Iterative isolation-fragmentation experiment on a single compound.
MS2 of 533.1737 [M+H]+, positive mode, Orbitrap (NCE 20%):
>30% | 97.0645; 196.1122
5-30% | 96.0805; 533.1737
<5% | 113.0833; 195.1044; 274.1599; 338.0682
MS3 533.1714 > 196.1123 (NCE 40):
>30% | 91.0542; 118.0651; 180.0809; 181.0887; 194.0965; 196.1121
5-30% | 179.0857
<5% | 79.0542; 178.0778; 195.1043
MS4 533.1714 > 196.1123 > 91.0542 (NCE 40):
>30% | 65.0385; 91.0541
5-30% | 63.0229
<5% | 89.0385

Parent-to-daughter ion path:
C27H28F3N2O4S+ -(C13H14F3NO4S)-> C14H14N+ -(C7H7N)-> C7H7+
Question: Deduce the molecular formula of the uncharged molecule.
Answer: C27H27F3N2O4S
Question: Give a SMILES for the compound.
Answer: O=S(=O)(NC1CCCC(N2c3ccccc3CCc3ccccc32)C1O)c1ccc(OC(F)(F)F)cc1
Question: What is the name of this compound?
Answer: SMAP-2
